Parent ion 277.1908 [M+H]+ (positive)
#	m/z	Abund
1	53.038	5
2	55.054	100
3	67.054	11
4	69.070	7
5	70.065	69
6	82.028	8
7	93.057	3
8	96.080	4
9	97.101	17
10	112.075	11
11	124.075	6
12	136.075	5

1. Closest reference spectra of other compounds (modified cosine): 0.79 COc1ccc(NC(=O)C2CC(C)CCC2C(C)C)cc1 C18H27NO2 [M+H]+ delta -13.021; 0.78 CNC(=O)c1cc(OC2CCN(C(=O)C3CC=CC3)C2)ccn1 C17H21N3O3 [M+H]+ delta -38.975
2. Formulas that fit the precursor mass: C16H24N2O2 (-0.9 ppm), C11H25ClN6 (+2.2 ppm), C9H21FN8O (+4.7 ppm); 4 CHNOPSFCl formulas within 5 ppm
3. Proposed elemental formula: C16H24N2O2
4. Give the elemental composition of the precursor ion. C16H25N2O2+
5. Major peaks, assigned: 124.075 C7H10NO+, 112.075 C6H10NO+, 97.101 C7H13+, 82.028 C4H4NO+, 70.065 C4H8N+, 69.070 C5H9+, 67.054 C5H7+, 55.054 C4H7+
6. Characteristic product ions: 70.065 = pyrrolinium (proline/pyrrolidine immonium)
7. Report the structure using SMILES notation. c1(C)cc(C2CCCN2C(=O)C2CCCCCC2)on1
8. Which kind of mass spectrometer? Orbitrap ID-X
9. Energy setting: NCE 60%
